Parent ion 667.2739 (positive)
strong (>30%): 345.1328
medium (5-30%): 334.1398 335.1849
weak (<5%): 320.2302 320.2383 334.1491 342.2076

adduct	[2M+H]+
neutral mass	333.1338
formula	C17H15N7O
fragments	334.1398 C17H16N7O+
instrument	Bruker timsTOF Pro 2
collision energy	20 eV
ccs	254.7
